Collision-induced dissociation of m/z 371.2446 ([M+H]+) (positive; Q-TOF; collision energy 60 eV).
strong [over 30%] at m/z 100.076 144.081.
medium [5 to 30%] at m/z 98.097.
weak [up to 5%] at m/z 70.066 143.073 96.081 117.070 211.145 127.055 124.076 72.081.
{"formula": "C21H30N4O2", "smiles": "O=C(NCCc1c[nH]c2ccccc12)N1CCCC(CN2CCOCC2)C1"}
